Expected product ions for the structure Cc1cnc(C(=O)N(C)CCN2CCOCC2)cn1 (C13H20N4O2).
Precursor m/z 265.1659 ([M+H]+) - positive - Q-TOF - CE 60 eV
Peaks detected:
66.034:24 (C4H4N+) / 93.045:100 (C5H5N2+) / 121.039:3 (C6H5N2O+) / 178.097:7 (C9H12N3O+)
CCS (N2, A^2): 162.1
